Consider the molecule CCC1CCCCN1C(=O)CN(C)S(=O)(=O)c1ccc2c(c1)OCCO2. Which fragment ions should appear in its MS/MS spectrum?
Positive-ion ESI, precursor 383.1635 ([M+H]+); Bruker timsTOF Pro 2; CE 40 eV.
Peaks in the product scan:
major: 135.044 [C8H7O2+] 199.006 [C8H7O4S+] | moderate: 107.013 [C6H3O2+] 151.039 163.051 242.049 [C10H12NO4S+]
